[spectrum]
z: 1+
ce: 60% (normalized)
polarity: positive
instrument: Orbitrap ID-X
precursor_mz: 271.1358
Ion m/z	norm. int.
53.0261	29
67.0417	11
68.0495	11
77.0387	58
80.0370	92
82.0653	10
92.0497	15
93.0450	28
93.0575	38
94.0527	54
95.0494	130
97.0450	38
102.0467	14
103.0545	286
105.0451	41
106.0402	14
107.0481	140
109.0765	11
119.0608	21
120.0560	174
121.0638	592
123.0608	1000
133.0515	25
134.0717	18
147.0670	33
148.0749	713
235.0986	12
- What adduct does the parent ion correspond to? [M+H]+
- Candidate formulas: C12H24F2S2 (-0.8 ppm), C15H15FN4 (+1.7 ppm), C11H20F2O5 (+2.4 ppm), C7H19FN6O2S (+4.1 ppm); 9 CHNOPSFCl formulas within 5 ppm
- Determine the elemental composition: C15H15FN4
- Assign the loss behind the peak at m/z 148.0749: C8H8F
- Putative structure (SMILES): Cc1ccc(F)c(CNc2cnc3n[nH]c(C)c3c2)c1
